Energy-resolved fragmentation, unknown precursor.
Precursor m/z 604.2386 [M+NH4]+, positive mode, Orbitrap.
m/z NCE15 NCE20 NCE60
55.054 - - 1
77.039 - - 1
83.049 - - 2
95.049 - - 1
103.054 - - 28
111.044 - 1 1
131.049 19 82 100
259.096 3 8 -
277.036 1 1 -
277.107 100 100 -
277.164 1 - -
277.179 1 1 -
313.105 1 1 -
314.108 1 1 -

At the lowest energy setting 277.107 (C15H17O5+) is the base peak; at the highest, 131.049 (C9H7O+) is.
formula	C30H34O12
smiles	CC1OC(OCC2OC(OC(=O)C=Cc3ccccc3)C(O)C(O)C2O)C(O)C(OC(=O)C=Cc2ccccc2)C1O
